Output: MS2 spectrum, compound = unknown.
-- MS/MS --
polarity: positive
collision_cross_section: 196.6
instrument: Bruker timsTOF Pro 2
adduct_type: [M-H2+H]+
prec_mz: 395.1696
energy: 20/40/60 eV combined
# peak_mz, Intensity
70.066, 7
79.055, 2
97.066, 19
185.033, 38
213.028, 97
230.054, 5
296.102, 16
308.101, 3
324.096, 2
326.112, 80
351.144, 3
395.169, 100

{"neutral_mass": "396.1773", "formula": "C19H23F3N4O2", "name": "N-{[4-(pyrrolidin-1-yl)oxan-4-yl]methyl}-2-(trifluoromethyl)imidazo[1,2-a]pyridine-6-carboxamide", "smiles": "C1COCCC1(CNC(=O)c1ccc2nc(C(F)(F)F)cn2c1)N1CCCC1"}
